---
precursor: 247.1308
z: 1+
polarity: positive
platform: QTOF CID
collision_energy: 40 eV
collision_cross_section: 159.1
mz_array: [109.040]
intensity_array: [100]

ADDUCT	[M+H]+
FORMULA	C11H14N6O
SMILES	Cn1nccc1C(=O)Nc1n[nH]c(C2CCC2)n1
